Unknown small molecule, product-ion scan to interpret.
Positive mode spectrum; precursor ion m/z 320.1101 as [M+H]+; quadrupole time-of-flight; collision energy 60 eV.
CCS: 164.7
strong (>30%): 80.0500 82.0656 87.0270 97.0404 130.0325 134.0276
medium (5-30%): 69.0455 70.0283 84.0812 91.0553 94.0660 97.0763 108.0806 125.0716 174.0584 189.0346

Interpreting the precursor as [M+H]+ gives M = 320.1101 - 1.0073, i.e. 319.1028 Da.
Tolerance 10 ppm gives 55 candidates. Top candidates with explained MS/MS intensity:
C10H15F2N7OS +0.4 ppm, 100%
C12H21N3O3S2 +1.2 ppm, 100%
C7H16F3N7O2S -3.1 ppm, 100%
Tied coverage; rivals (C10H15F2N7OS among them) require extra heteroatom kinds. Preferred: C12H21N3O3S2, +1.2 ppm, RDBE 4.
The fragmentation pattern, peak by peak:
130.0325 C5H8NOS+, loss of C7H14N2O2S
97.0404 C4H5N2O+, loss of C8H17NO2S2
87.0270 C4H7S+, loss of C8H15N3O3S
82.0656 C5H8N+, loss of C7H14N2O3S2
80.0500 C5H6N+, loss of C7H16N2O3S2
Substructures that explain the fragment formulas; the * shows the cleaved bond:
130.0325 *C(=O)N1CCSCC1
87.0270 *CCSCC*
Annotation: O=C(N1CCSCC1)N1CCC(N2CCCS2(=O)=O)C1, C12H21N3O3S2
